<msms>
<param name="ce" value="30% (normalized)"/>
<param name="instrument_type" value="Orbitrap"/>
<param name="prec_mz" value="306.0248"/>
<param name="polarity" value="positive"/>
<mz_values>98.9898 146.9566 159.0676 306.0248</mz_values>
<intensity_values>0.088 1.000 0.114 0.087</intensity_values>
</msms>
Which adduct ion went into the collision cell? [M+H]+
Which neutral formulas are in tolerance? C11H7ClF3N3O2 (-1.2 ppm), C14H11NO3S2 (-1.7 ppm), C12H11ClF2NO2P (-2.9 ppm), C8H17Cl2N3OS2 (-4.9 ppm); 32 CHNOPSFCl formulas within 5 ppm
Elemental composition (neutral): C14H11NO3S2
Major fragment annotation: 159.0676 C10H9NO+, 146.9566 C4H3O2S2+
Q: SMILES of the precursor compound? Cc1cc(=O)n(S(=O)(=O)c2cccs2)c2ccccc12
